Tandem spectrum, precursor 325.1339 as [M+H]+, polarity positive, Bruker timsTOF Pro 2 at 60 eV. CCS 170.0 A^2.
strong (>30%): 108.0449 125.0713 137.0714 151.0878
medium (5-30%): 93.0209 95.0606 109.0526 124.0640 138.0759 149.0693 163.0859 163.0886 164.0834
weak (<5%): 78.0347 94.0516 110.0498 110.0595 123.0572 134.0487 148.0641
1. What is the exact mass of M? 324.1256
2. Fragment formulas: 163.0886 C6H15N2OS+, 163.0859 C9H11N2O+, 151.0878 C8H11N2O+, 137.0714 C7H9N2O+, 125.0713 C6H9N2O+, 124.0640 C6H8N2O+, 108.0449 C6H6NO+, 95.0606 C5H7N2+
3. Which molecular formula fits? C14H20N4O3S
4. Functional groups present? methoxy, aniline nitrogen, nitrile, sulfonamide, pyridine, piperazine
5. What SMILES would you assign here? COc1ccnc(N2CCN(S(=O)(=O)CCCC#N)CC2)c1
